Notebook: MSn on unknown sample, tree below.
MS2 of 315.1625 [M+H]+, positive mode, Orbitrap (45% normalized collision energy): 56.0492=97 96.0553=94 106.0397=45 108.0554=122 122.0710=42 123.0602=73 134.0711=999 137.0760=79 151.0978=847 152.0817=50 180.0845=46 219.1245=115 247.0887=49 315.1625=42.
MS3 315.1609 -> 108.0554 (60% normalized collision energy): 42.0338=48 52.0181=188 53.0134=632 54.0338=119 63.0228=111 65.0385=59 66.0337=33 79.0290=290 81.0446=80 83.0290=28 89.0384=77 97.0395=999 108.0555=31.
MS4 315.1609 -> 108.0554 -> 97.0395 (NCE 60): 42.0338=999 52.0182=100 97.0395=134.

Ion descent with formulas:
C17H20FN4O+ -(C12H14FNO)-> C5H6N3+
FORMULA: C17H19FN4O
SMILES: Cc1ccc(CCC(=O)N2CC(Nc3ncccn3)C2)cc1F
